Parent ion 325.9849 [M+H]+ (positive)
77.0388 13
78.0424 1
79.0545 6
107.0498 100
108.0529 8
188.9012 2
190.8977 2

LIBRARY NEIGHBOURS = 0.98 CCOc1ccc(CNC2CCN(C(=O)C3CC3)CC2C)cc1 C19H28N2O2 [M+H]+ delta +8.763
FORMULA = C13H12BrNO2S
PRECURSOR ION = C13H13BrNO2S+
FRAGMENTS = 107.0498 C7H7O+, 79.0545 C6H7+, 77.0388 C6H5+
DIAGNOSTIC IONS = 77.0388 = phenyl
GROUPS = amide; phenol; benzene ring; thiophene; aryl bromide
SMILES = CN(Cc1cccc(O)c1)C(=O)c1csc(Br)c1
INSTRUMENT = Bruker timsTOF Pro 2
COLLISION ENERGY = 40 eV
CCS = 165.7
